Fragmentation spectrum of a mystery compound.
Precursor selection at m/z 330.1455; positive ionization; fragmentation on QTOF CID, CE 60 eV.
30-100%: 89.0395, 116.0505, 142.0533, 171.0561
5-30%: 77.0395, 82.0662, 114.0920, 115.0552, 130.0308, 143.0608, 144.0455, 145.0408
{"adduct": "[M+H]+", "formula": "C17H19N3O4", "smiles": "n1ccc(C(=O)N2CCCC2(COC)C(=O)O)n1-c1ccccc1", "name": "2-(methoxymethyl)-1-(1-phenyl-1H-pyrazole-5-carbonyl)pyrrolidine-2-carboxylic acid"}
